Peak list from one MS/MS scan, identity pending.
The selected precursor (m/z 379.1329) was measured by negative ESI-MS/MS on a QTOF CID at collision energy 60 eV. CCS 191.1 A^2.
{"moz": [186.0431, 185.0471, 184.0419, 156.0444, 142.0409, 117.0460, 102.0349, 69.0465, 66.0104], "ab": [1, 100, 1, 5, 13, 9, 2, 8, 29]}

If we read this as [M-H]-, the neutral should be 379.1329 + 1.0073 = 380.1402 Da.
Within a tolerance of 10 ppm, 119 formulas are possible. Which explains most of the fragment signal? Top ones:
C20H21N4O2P -0.1 ppm, 100%
C21H21ClN4O -0.6 ppm, 100%
C18H24N2O5S -1.1 ppm, 100%
C19H17FN6O2 +1.2 ppm, 100%
Both C19H17FN6O2 and C20H21N4O2P annotate the same product ions, yet the formula is C19H17FN6O2 (+1.2 ppm, RDBE 14).
Which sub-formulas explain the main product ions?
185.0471 C9H5N4O-, loss of C10H11FN2O
117.0460 C7H5N2-, loss of C12H11FN4O2
Possible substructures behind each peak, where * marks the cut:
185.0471 *c1nnc2n(*)c(=O)c3ccccc3n12
So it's CCn1c(=O)c2ccccc2n2c(CNc3ccc(C(N)=O)c(F)c3)nnc12, which fits C19H17FN6O2.
